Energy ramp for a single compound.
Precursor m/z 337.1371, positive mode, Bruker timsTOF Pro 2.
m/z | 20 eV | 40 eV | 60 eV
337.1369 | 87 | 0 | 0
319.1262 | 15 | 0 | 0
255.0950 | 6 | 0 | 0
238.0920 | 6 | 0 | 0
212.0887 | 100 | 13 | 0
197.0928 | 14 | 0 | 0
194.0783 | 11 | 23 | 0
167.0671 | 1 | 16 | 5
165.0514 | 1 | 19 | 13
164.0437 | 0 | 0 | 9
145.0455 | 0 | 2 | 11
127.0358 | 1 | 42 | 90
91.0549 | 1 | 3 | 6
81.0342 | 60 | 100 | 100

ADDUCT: [M+H]+
FRAGMENTS: 319.1262 C17H17F2N2O2+, 212.0887 C11H12F2NO+, 197.0928 C9H13N2O3+, 194.0783 C11H10F2N+, 167.0671 C10H9F2+, 165.0514 C10H7F2+, 127.0358 C7H5F2+
FORMULA: C17H18F2N2O3
SMILES: O=C(CN1CC(O)CC1c1ccc(F)c(F)c1)NCc1ccco1
